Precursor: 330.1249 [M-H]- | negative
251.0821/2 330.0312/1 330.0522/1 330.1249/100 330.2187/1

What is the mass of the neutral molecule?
331.1321
Which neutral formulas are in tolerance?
C20H17N3O2 (+0.3 ppm), C12H18F5N3O2 (+0.8 ppm), C17H21ClF3N (+2.2 ppm); 28 CHNOPSFCl formulas within 5 ppm
Molecular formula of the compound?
C20H17N3O2
Can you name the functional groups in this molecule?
amide; benzene ring; pyridine
Structure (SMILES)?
Cc1cc(NC(=O)c2ccncc2)ccc1NC(=O)c1ccccc1
MS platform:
Orbitrap ID-X
Collision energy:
NCE 20
